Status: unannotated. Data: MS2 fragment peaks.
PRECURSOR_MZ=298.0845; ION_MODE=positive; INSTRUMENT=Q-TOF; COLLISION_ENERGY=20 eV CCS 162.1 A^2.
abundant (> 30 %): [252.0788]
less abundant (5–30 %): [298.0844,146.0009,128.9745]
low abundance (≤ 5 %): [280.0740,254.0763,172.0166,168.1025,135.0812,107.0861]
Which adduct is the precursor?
[M+H]+
Propose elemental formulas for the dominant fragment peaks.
252.0788 C13H15ClNO2+, 146.0009 C5H5ClNO2+, 128.9745 C5H2ClO2+
Which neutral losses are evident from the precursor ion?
CH2O2 (formic acid (or H2O + CO)) to 252.0788
Which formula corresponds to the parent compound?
C14H16ClNO4
Structure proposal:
O=C(O)C1CC2CCCCC2N1C(=O)c1ccc(Cl)o1
